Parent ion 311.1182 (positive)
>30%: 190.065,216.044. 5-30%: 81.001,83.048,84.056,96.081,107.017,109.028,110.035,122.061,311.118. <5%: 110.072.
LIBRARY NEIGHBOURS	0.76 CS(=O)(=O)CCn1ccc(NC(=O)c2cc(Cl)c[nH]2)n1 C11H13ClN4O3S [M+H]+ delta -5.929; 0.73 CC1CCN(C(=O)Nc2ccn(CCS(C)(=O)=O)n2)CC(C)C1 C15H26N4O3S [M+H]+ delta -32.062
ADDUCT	[M+H]+
FORMULA	C13H18N4O3S
GROUPS	amide, sulfone, pyrazole
SMILES	Cc1cc(C)c(C(=O)Nc2ccn(CCS(C)(=O)=O)n2)[nH]1
NAME	N-[1-(2-methanesulfonylethyl)-1H-pyrazol-3-yl]-3,5-dimethyl-1H-pyrrole-2-carboxamide
INSTRUMENT	Bruker timsTOF Pro 2
COLLISION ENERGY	20/40/60 eV combined
CCS	171.9
